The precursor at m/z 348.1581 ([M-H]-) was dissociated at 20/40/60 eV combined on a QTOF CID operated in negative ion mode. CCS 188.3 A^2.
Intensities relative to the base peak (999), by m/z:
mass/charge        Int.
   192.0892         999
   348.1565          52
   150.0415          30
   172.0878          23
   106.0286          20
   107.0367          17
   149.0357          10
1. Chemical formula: C18H19N7O
2. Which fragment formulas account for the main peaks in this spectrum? 192.0892 C8H10N5O-, 150.0415 C5H4N5O-
3. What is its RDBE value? 13
4. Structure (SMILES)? CC(C)n1cc(C#N)c(NC(=O)NCc2ncc(-c3ccccc3)[nH]2)n1
